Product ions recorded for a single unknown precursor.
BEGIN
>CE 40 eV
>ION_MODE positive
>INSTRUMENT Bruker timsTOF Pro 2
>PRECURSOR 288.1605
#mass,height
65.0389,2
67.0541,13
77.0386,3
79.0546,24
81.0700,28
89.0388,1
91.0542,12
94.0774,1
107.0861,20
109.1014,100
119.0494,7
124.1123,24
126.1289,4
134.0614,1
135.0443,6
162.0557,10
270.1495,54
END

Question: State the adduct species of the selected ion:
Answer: [M+H]+
Question: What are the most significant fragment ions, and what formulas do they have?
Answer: 270.1495 C17H20NO2+; 124.1123 C8H14N+; 109.1014 C8H13+; 81.0700 C6H9+; 79.0546 C6H7+
Question: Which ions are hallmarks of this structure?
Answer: 91.0542 = benzyl/tropylium
Question: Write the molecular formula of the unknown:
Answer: C17H21NO3
Question: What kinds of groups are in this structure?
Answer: carboxylic acid, amide, benzene ring
Question: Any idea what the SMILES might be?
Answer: c1ccc(C(=O)O)cc1CC(=O)NCC12CCC(CC1)C2
